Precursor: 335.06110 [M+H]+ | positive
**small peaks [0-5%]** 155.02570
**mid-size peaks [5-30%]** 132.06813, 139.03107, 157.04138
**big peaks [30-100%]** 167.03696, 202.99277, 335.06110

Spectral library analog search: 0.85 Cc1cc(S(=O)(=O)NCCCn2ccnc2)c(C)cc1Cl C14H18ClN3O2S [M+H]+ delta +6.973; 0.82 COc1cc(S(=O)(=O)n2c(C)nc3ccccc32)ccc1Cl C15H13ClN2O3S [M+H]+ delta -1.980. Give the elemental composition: C16H15ClN2O2S. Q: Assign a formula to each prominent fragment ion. 202.99277 C8H8ClO2S+, 139.03107 C8H8Cl+, 132.06813 C8H8N2+. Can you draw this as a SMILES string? Cc1cc(S(=O)(=O)n2c(C)nc3ccccc32)c(C)cc1Cl. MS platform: Orbitrap ID-X. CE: NCE 20%.
